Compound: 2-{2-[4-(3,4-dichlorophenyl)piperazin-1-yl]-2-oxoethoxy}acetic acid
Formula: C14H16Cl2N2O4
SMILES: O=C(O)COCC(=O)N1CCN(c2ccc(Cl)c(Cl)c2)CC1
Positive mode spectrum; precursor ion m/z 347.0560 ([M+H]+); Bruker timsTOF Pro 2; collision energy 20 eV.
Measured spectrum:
#m/z  height  assignment
228.023  2
229.030  5  C10H11Cl2N2+
231.046  14  C10H13Cl2N2+
241.030  3  C11H11Cl2N2+
243.046  11  C11H13Cl2N2+
271.042  2  C12H13Cl2N2O+
301.051  100  C13H15Cl2N2O2+
304.016  4  C12H12Cl2NO4+
329.046  2  C14H15Cl2N2O3+
347.057  79  C14H17Cl2N2O4+
Ion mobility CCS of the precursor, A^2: 173.7
